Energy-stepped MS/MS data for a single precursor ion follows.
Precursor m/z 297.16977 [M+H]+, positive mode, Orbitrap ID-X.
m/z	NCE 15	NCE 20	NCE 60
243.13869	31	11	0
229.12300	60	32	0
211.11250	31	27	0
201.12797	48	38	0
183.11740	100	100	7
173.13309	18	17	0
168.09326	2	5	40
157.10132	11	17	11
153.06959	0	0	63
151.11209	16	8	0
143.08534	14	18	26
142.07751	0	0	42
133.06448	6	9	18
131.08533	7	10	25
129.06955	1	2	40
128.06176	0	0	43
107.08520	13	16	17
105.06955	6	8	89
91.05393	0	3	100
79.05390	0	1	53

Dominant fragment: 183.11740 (C14H15+) at low energy, 91.05393 (C7H7+) at high energy.
1. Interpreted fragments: 243.13869 C16H19O2+; 229.12300 C15H17O2+; 211.11250 C15H15O+; 201.12797 C14H17O+; 183.11740 C14H15+; 173.13309 C13H17+; 168.09326 C13H12+; 157.10132 C12H13+
2. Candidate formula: C16H24O5
3. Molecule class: Prenol lipids / Sesquiterpenoids
4. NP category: Terpenoids / Sesquiterpenoids
5. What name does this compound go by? METHYL 2-[4-ETHENYL-2,6-DIHYDROXY-3-(3-HYDROXYPROP-1-EN-2-YL)-4-METHYLCYCLOHEXYL]PROP-2-ENOATE
6. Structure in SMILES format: C=CC1(C)CC(O)C(C(=C)C(=O)OC)C(O)C1C(=C)CO
7. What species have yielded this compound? Centaurea aspera
